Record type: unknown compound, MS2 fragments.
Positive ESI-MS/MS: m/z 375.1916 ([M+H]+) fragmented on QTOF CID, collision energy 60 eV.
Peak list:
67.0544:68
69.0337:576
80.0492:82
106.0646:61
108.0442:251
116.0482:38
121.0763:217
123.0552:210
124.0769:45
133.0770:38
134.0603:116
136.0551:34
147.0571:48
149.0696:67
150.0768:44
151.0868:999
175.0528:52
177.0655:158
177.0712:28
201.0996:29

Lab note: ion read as [M+H]+, so M = 375.1916 - 1.0073 = 374.1843 Da.
Within 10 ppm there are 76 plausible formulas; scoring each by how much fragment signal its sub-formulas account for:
C20H26N2O5 +0.4 ppm, 99%
C15H27ClN6O3 +2.7 ppm, 96%
C14H27N6O4P +3.2 ppm, 97%
Coverage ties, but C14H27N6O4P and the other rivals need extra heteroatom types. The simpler C20H26N2O5 is right (+0.4 ppm; RDBE 9).
The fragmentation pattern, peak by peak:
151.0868 C8H11N2O+, loss of C12H16O4
134.0603 C8H8NO+, loss of C12H19NO4
121.0763 C7H9N2+, loss of C13H18O5
108.0442 C6H6NO+, loss of C14H21NO4
80.0492 C5H6N+, loss of C15H21NO5
69.0337 C4H5O+, loss of C16H22N2O4
67.0544 C5H7+, loss of C15H20N2O5
Parts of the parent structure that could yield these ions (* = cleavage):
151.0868 *Nc1cccc2c1OCCN2*
134.0603 *c1cccc2c1OCCN2*
Best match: O=C(CC1CCOC1)Nc1cccc2c1OCCN2C(=O)CC1CCOC1 [C20H26N2O5]
